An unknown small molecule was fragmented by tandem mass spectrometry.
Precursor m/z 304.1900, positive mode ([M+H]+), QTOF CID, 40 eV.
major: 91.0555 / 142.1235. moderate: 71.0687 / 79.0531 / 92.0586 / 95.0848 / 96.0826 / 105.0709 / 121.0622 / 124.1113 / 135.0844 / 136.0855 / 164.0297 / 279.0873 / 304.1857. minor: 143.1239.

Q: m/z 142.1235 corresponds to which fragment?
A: C8H16NO+
Q: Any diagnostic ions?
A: 91.0555 = benzyl/tropylium
Q: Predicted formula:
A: C18H25NO3
Q: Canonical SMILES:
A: C(=O)(CCc1ccccc1OC)N1CCCC1C1CCCO1
Q: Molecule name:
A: 3-(2-methoxyphenyl)-1-[2-(oxolan-2-yl)pyrrolidin-1-yl]propan-1-one
